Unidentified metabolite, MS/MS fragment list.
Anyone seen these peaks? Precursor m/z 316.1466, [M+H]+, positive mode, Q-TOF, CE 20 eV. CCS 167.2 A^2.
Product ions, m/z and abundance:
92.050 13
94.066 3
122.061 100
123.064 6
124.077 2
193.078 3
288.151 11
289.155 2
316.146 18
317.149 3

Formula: C17H18FN3O2. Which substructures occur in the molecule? lactam, methoxy, tertiary amine, benzene ring, pyridine, piperazine, aryl fluoride. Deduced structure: COc1ncccc1CN1CCNC(=O)C1c1ccccc1F.
